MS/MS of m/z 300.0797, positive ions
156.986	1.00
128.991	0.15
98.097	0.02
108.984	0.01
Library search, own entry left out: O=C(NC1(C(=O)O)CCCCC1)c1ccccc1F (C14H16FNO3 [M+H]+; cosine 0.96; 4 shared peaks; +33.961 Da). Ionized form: [M+H]+. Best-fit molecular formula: C14H15ClFNO3. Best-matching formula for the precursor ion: C14H16ClFNO3+. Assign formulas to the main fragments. 156.986 C7H3ClFO+; 128.991 C6H3ClF+. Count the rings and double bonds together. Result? 7. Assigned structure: O=C(NC1(C(=O)O)CCCCC1)c1cccc(F)c1Cl. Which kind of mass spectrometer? Bruker timsTOF Pro 2. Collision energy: 40 eV. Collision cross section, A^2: 159.1.
